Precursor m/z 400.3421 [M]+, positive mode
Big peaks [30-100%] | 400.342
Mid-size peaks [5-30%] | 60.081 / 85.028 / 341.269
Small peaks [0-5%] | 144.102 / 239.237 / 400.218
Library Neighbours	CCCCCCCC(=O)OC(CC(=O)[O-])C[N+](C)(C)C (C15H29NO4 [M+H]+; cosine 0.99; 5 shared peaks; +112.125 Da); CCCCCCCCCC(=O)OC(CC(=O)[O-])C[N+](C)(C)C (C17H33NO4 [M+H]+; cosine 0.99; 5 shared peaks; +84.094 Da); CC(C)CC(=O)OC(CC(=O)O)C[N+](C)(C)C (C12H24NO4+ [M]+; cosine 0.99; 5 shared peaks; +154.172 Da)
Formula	C23H46NO4+
Neutral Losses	C3H9N (trimethylamine) to 341.269
Diagnostic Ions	85.028 = acylcarnitine marker, 60.081 = protonated trimethylamine
Np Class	Fatty acids / Fatty esters
Name	Palmitoylcarnitine
Smiles	CCCCCCCCCCCCCCCC(=O)OC(CC(=O)O)C[N+](C)(C)C
Reported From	Homo sapiens
Instrument	Orbitrap ID-X
Collision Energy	20% (normalized)
